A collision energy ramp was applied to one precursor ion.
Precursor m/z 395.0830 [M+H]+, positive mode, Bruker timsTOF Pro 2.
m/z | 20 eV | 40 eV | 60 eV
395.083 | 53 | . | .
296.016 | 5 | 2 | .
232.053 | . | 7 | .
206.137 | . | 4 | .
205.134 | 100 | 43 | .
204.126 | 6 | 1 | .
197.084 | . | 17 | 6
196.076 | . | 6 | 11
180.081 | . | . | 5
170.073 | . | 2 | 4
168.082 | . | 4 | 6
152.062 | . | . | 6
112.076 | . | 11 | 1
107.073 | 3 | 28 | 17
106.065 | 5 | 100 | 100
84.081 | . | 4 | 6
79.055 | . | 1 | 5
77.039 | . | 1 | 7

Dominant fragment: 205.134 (C12H17N2O+) at low energy, 106.065 (C7H8N+) at high energy.
Question: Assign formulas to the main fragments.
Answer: 205.134 C12H17N2O+, 112.076 C6H10NO+, 106.065 C7H8N+
Question: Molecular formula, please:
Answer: C18H19ClN2O4S
Question: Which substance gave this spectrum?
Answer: 3-chloro-2-hydroxy-N-{3-[(2-oxopiperidin-1-yl)methyl]phenyl}benzene-1-sulfonamide
Question: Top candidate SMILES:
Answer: O=C1CCCCN1Cc1cccc(NS(=O)(=O)c2cccc(Cl)c2O)c1
